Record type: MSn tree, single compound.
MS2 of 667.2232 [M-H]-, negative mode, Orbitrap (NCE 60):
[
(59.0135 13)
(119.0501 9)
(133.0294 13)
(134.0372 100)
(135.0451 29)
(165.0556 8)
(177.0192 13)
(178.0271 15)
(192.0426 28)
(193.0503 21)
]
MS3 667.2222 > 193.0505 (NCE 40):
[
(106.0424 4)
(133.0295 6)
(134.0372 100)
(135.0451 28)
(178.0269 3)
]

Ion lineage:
C31H39O16- -(C21H30O12)-> C10H9O4-
MolecularFormula: C31H40O16
Class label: Prenol lipids / Terpene glycosides
SMILES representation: C12C=COC(OC3OC(CO)C(O)C(O)C3O)C1C(CO)=CC2OC1OC(C)C(OC(=O)C=Cc2ccc(OC)c(O)c2)C(O)C1O
Proper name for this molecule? Scropheanoside I
